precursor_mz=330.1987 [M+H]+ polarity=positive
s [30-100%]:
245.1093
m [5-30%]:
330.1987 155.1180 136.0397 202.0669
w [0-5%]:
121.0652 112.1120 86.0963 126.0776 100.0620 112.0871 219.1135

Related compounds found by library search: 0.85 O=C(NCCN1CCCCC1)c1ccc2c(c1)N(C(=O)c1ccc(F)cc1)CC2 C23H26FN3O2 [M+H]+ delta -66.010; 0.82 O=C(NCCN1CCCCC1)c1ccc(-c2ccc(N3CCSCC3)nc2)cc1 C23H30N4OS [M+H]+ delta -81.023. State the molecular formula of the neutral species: C19H24FN3O. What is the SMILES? Cn1cc(-c2ccc(F)cc2)cc1C(=O)NCCN1CCCCC1. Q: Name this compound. 4-(4-FLUOROPHENYL)-1-METHYL-N-[2-(PIPERIDIN-1-YL)ETHYL]-1H-PYRROLE-2-CARBOXAMIDE. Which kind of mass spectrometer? Orbitrap ID-X. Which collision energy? NCE 30%.
